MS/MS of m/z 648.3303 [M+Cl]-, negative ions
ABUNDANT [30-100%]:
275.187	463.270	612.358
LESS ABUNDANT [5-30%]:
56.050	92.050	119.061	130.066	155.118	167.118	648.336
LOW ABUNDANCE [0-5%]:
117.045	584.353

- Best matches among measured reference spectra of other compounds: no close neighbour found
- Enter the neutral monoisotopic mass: 613.3628
- Formula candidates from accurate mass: C32H51N7OS2 (+2.0 ppm), C24H53ClF4N7O2P (-2.3 ppm), C36H47N5O4 (-3.1 ppm), C31H55N3O5S2 (+4.2 ppm), C26H53ClF5N5OS (+4.8 ppm); 123 CHNOPSFCl formulas within 5 ppm
- What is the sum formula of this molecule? C36H47N5O4
- Which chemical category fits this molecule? Amino acids, peptides, and analogues
- Known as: indinavir
- Please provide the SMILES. CC(C)(C)NC(=O)C1CN(Cc2cccnc2)CCN1CC(O)CC(Cc1ccccc1)C(=O)NC1c2ccccc2CC1O
- Instrument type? Orbitrap ID-X, MSn scans merged into one pseudo-MS2
- CE: NCE 20/30/40/60 merged
